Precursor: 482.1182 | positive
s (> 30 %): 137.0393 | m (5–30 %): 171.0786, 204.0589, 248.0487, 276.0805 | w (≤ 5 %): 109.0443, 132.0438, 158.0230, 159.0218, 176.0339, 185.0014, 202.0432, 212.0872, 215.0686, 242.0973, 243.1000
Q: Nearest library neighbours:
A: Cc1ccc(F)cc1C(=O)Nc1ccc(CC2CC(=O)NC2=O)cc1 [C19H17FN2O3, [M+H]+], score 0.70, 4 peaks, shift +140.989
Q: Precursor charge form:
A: [M+H]+
Q: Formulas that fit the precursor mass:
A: C24H20FN3O5S (+0.3 ppm), C20H23ClF3NO7 (-1.2 ppm), C24H23ClF3NO2S (+4.0 ppm); 188 CHNOPSFCl formulas within 5 ppm
Q: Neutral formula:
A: C24H20FN3O5S
Q: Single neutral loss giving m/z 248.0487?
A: C13H11FO3
Q: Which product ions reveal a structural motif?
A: 109.0443 = fluorobenzyl
Q: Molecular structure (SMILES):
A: C1(c2cccnc2)C(=C(O)c2ccc(C)c(F)c2)C(=O)C(=O)N1c1nc(C)c(C(=O)OCC)s1
Q: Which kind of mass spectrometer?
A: Orbitrap ID-X
Q: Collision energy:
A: NCE 60%
